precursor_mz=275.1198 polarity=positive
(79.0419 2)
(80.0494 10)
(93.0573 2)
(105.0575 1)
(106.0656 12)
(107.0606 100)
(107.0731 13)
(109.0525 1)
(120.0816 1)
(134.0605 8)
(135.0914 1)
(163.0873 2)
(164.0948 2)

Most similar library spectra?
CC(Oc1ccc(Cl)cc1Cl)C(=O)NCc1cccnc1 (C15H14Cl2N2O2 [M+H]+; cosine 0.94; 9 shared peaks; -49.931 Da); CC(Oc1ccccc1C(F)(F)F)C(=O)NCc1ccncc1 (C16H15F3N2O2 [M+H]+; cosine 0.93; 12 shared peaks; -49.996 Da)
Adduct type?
[M+H]+
Formula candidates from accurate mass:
C15H15FN2O2 (+2.8 ppm), C10H16ClFN6 (+5.9 ppm), C8H12F2N8O (+8.4 ppm), C12H19FN2O2S (-9.5 ppm); 24 CHNOPSFCl formulas within 10 ppm
Suggest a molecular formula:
C15H15FN2O2
Looking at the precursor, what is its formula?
C15H16FN2O2+
Suggested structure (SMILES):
CC(Oc1ccc(F)cc1)C(=O)NCc1ccncc1
Known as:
2-(4-fluorophenoxy)-N-[(pyridin-4-yl)methyl]propanamide
Instrument:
Bruker timsTOF Pro 2
Energy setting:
40 eV
Collision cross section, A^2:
164.7
